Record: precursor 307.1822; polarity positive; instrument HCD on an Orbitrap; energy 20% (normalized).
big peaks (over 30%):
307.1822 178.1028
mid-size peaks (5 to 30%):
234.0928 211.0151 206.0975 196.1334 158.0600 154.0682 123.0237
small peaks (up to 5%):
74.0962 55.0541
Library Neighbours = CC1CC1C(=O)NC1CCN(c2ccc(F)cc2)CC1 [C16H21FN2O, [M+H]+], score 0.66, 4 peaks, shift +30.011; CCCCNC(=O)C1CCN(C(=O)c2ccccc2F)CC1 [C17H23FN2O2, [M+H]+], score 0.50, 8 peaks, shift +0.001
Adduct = [M+H]+
Formula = C17H23FN2O2
Precursor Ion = C17H24FN2O2+
Smiles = c1(N2CCCC(NC(=O)C3CCOCC3)C2)ccccc1F
